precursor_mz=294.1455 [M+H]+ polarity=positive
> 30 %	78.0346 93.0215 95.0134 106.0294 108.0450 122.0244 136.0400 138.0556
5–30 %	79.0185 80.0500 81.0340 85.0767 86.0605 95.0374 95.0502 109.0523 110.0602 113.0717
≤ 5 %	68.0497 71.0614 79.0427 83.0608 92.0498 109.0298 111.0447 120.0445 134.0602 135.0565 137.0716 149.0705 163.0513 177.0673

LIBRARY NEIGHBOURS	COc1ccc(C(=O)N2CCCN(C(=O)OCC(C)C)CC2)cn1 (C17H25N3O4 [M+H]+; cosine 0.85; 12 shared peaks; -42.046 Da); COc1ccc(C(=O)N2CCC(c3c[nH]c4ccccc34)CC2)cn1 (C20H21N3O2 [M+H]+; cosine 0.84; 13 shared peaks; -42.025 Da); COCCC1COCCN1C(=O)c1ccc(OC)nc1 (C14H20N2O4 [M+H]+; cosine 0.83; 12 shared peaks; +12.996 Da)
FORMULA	C14H19N3O4
GROUPS	amide, methoxy, carbamate, pyridine, piperazine
SMILES	CCOC(=O)N1CCN(C(=O)c2ccc(OC)nc2)CC1
INSTRUMENT	Bruker timsTOF Pro 2
COLLISION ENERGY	60 eV
CCS	171.1
